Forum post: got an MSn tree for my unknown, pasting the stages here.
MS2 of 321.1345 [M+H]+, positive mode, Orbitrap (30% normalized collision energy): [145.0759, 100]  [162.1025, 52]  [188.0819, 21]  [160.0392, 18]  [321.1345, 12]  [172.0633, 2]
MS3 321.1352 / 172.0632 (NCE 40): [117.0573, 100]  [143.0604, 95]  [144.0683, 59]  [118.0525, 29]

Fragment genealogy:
C18H17N4O2+, minus C8H9N2O gives C10H8N2O+
1. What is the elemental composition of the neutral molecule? C18H16N4O2
2. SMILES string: c1cccc2onc(CC(=O)NCc3nc4ccccc4n3C)c12
